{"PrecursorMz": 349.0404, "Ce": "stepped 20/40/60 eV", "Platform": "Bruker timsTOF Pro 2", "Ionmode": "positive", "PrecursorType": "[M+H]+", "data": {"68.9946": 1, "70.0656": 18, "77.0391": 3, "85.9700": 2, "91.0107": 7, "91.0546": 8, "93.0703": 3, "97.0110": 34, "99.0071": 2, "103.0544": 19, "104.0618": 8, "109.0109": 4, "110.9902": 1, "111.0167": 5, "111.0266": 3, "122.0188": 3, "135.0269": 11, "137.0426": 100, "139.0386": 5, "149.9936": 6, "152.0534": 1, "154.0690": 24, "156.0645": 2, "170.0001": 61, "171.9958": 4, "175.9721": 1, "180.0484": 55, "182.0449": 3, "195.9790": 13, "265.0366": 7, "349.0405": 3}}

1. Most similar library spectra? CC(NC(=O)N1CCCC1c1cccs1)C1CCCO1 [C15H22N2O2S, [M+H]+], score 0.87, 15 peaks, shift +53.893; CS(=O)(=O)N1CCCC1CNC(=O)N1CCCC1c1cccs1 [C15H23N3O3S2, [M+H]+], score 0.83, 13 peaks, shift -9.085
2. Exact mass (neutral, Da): 348.0326
3. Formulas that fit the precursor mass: C12H11F3N4OS2 (+1.4 ppm), C11H16ClF2O6P (-2.8 ppm), C12H11F6O3P (-5.4 ppm), C10H11F3O10 (+7.7 ppm); 132 CHNOPSFCl formulas within 10 ppm
4. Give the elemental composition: C12H11F3N4OS2
5. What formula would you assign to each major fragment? 180.0484 C9H10NOS+; 170.0001 C3H3F3N3S+; 97.0110 C5H5S+
6. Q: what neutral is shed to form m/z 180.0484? C3H2F3N3S
7. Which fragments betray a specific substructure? 70.0656 = pyrrolinium (proline/pyrrolidine immonium)
8. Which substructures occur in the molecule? urea, pyrrolidine, thiophene, trifluoromethyl
9. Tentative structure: c1(C2CCCN2C(=O)Nc2nnc(C(F)(F)F)s2)cccs1
10. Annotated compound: 2-(thiophen-2-yl)-N-[5-(trifluoromethyl)-1,3,4-thiadiazol-2-yl]pyrrolidine-1-carboxamide
